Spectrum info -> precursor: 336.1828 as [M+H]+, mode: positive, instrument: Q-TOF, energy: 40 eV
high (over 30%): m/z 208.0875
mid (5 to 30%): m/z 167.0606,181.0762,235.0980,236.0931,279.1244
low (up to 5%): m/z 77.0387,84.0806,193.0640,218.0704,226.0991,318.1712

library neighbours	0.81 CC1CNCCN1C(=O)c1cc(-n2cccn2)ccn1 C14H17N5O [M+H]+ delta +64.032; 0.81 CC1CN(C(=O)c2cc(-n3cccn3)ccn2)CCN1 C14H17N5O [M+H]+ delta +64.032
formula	C19H21N5O
smiles	Cc1nn(-c2ccccc2)c2nc(C(=O)N3CCNC(C)C3)ccc12
